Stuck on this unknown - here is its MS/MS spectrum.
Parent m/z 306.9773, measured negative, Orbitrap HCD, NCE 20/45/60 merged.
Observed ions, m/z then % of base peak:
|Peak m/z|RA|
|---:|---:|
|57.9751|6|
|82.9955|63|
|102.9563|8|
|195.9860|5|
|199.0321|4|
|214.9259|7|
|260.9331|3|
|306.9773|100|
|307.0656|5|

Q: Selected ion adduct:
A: [M-H]-
Q: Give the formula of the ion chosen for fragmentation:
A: C13H8ClN2OS2-
Q: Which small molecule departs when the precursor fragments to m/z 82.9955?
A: C9H5ClN2OS
Q: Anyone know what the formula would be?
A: C13H9ClN2OS2
Q: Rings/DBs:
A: 10
Q: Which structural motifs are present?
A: amide, benzene ring, thiophene, thiazole, aryl chloride
Q: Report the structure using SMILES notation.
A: c1ccc(C(=O)Nc2nc3cc(Cl)c(C)cc3s2)s1
